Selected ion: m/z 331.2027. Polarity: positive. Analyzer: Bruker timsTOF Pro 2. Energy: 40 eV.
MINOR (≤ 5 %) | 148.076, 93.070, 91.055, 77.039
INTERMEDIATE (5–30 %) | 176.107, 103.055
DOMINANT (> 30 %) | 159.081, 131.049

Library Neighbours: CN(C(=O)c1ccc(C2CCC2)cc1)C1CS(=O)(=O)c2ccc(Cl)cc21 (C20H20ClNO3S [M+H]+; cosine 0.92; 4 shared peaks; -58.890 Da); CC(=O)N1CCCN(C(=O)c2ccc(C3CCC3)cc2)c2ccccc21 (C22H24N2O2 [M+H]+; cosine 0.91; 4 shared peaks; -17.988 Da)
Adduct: [M+H]+
Formula: C19H26N2O3
Diagnostic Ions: 91.055 = benzyl/tropylium; 77.039 = phenyl
Rdbe: 8
Smiles: NC(=O)CC(NC(=O)c1ccc(C2CCC2)cc1)C1CCOCC1
Name: 3-[(4-cyclobutylphenyl)formamido]-3-(oxan-4-yl)propanamide
